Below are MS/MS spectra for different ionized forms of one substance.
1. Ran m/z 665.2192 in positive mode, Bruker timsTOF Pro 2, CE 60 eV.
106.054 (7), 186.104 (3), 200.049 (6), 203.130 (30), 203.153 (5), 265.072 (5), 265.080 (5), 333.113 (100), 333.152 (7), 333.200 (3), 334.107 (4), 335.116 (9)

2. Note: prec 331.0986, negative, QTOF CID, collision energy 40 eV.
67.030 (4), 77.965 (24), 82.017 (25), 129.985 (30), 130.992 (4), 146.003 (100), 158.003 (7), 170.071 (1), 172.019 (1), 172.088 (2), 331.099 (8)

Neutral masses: 332.1060 from 665.2192 as [2M+H]+, 332.1059 from 331.0986 as [M-H]-.
{"formula": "C14H16N6O2S", "fragments": "from the [2M+H]+ precursor, 333.113 C14H17N6O2S+, 203.130 C11H15N4+, 200.049 C7H10N3O2S+, 186.104 C11H12N3+", "smiles": "O=S(=O)(c1c[nH]cn1)N1CCCC(c2nnc3ccccn23)C1"}
